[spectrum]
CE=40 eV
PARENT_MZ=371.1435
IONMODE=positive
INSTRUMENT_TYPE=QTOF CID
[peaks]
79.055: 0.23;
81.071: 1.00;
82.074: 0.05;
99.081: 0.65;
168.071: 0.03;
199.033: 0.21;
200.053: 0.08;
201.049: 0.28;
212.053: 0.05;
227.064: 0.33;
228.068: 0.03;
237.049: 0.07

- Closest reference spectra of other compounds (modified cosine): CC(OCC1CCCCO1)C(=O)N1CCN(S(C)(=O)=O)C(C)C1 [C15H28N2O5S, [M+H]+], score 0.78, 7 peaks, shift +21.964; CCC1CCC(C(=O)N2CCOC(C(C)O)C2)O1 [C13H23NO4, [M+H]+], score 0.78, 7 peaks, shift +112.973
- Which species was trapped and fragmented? [M+H]+
- Formula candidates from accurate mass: C16H21F2N4O2P (-2.1 ppm), C20H22N2O3S (+3.0 ppm), C22H23ClO3 (+7.2 ppm); 102 CHNOPSFCl formulas within 10 ppm
- What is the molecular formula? C20H22N2O3S
- Peak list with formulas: 227.064 C13H11N2S+, 99.081 C6H11O+, 81.071 C6H9+
- Canonical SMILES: C1CCCOC1COC(C)C(=O)Nc1sc(-c2ccccc2)cc1C#N
- Proposed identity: N-(3-cyano-5-phenylthiophen-2-yl)-2-[(oxan-2-yl)methoxy]propanamide
